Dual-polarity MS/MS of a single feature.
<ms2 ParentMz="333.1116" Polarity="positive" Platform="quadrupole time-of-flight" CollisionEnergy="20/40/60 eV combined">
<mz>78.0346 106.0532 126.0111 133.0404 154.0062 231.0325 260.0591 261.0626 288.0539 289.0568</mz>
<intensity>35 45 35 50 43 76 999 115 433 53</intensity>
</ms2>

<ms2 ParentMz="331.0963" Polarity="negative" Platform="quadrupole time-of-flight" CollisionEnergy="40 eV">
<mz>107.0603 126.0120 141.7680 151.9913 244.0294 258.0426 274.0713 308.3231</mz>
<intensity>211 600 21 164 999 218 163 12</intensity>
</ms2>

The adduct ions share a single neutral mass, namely 332.1043 from 333.1116 as [M+H]+, 332.1036 from 331.0963 as [M-H]-.
Which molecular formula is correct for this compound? C16H17ClN4O2. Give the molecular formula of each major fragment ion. from the [M+H]+ precursor, 288.0539 C14H11ClN3O2+; 260.0591 C13H11ClN3O+; 231.0325 C12H8ClN2O+; 133.0404 C7H5N2O+; 106.0532 C6H6N2+. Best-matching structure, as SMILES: CCNC(=O)CNc1ccc(C(=O)Nc2cccc(Cl)c2)cn1.
